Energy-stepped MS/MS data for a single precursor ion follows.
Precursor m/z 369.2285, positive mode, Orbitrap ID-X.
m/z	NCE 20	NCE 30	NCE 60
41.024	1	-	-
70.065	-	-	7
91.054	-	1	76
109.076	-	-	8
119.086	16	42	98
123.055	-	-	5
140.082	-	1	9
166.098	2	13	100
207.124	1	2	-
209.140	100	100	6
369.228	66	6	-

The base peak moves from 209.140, C10H17N4O+, at the lowest energy to 166.098, C8H12N3O+, at the highest.
adduct	[M+H]+
formula	C21H28N4O2
smiles	COc1cc(C)nc(N2CCN(C(=O)CC(C)(C)c3ccccc3)CC2)n1
